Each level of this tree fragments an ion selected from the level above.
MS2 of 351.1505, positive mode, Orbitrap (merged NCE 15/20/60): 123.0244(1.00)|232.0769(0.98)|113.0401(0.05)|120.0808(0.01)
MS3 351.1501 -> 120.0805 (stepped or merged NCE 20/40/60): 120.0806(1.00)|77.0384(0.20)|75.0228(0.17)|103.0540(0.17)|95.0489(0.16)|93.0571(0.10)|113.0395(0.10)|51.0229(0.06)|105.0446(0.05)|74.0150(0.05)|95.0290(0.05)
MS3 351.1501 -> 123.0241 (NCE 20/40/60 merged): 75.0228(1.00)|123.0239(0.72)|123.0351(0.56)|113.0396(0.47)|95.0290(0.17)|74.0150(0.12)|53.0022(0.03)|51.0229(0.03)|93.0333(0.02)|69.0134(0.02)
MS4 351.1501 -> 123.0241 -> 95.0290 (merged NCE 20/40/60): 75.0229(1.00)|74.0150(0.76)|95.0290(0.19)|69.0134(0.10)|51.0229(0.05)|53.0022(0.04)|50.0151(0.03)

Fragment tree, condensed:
C21H20FN2O2+ -(C13H10FNO2)-> C8H10N+
C21H20FN2O2+ -(C14H16N2O)-> C7H4FO+ -(CO)-> C6H4F+
The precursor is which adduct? [M+H]+. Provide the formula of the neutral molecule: C21H19FN2O2. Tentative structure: O=C(NCC(c1ccco1)N1CCc2ccccc21)c1cccc(F)c1.
